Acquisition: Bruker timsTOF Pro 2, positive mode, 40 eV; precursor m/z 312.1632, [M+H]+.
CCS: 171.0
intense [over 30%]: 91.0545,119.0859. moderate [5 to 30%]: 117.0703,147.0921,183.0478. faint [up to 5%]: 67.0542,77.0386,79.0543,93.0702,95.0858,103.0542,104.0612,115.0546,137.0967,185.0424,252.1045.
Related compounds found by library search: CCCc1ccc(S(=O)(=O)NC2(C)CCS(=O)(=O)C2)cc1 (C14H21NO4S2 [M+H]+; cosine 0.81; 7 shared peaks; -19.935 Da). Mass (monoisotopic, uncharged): 311.1555. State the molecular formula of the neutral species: C16H25NO3S. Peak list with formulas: 183.0478 C9H11O2S+; 119.0859 C9H11+; 91.0545 C7H7+. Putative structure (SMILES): CCCc1ccc(S(=O)(=O)N2CCCC2CC(C)O)cc1.
